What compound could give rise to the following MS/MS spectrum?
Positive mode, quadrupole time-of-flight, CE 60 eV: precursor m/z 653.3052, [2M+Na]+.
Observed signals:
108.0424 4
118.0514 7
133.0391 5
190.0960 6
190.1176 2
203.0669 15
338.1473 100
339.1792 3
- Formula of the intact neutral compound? C17H21N3O3
- Resolved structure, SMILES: Cc1ccc(OCC(=O)NC2CCOC2c2nccn2C)cc1
- Library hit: N-[(2S,3S)-2-(1-methyl-1H-imidazol-2-yl)oxolan-3-yl]-2-(4-methylphenoxy)acetamide
